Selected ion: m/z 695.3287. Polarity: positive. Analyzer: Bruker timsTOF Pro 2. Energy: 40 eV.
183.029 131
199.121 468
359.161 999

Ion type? [2M+Na]+. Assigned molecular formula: C18H20N6O. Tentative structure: c1cccc2nc(NC(=O)NC3CCN(C)C3c3ccccc3)nn12.
